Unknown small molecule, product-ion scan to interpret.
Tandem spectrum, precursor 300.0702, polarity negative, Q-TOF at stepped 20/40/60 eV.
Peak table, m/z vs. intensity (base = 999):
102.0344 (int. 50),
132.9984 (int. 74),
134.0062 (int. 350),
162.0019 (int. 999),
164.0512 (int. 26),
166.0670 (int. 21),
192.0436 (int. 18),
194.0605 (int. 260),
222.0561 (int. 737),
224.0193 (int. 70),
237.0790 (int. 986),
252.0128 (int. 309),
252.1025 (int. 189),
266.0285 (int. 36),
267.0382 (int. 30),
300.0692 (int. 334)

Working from [M-H]-: M = 300.0702 + 1.0073 = 301.0775 Da.
Mass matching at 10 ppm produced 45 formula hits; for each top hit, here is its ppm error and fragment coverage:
C16H15NO3S +0.7 ppm, 100%
C9H15N7OS2 -1.6 ppm, 92%
C13H16FNO4S -3.1 ppm, 93%
C10H16N5O2PS +4.1 ppm, 98%
C9H12FN7O2S +5.8 ppm, 99%
m/z 267.0382 unexplained by C9H12FN7O2S; explained by C16H15NO3S as C15H9NO2S-.
The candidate C16H15NO3S wins on explained fragment intensity; error +0.7 ppm, RDBE 10.
My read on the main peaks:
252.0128 C14H6NO2S-, loss of C2H8O
224.0193 C13H6NOS-, loss of C3H8O2
162.0019 C8H4NOS-, loss of C8H10O2
134.0062 C7H4NS-, loss of C9H10O3
102.0344 C7H4N-, loss of C9H10O3S
Spectrum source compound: COc1ccc(S(=O)Cc2ccc(C#N)cc2)cc1OC, C16H15NO3S.
